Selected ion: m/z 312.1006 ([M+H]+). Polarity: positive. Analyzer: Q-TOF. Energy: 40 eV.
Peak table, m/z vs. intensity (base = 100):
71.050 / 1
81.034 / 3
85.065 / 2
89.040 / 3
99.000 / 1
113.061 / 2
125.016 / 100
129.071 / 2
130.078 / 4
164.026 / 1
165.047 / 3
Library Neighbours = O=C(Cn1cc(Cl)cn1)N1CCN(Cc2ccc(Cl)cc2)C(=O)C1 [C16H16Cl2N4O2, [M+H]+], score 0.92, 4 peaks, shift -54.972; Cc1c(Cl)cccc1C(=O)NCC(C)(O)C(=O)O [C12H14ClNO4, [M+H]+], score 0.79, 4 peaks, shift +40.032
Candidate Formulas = C11H19FNO6P (-0.3 ppm), C15H18ClNO4 (+2.9 ppm), C11H11F2N7O2 (-2.9 ppm); 49 CHNOPSFCl formulas within 10 ppm
Formula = C15H18ClNO4
Fragments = 125.016 C7H6Cl+; 89.040 C7H5+
Groups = carboxylic acid; amide; methoxy; benzene ring; aryl chloride
Smiles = COC1CC(C(=O)N(CC(=O)O)Cc2ccc(Cl)cc2)C1
Name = 2-{N-[(4-chlorophenyl)methyl]-1-(3-methoxycyclobutyl)formamido}acetic acid
